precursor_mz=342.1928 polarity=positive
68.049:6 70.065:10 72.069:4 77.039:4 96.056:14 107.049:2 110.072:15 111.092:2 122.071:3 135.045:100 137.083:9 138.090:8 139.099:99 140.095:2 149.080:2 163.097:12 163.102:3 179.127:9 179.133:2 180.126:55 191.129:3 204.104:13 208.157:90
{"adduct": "[M+H]+", "neutral_mass": "341.1852", "candidate_formulas": "C10H25ClFN9O (+0.2 ppm), C18H23N5O2 (+1.0 ppm), C10H27N7O4S (+2.9 ppm), C11H28N5O5P (+8.0 ppm), C15H33ClNO3P (-9.2 ppm); 32 CHNOPSFCl formulas within 10 ppm", "formula": "C18H23N5O2", "precursor_ion": "C18H24N5O2+", "fragments": "208.157 C10H18N5+, 139.099 C6H11N4+, 135.045 C8H7O2+", "smiles": "Cc1ccc(C(=O)N2CCC(N(C)Cc3nccc(N)n3)C2)c(O)c1", "instrument": "Bruker timsTOF Pro 2", "collision_energy": "40 eV", "ccs": "178.4"}
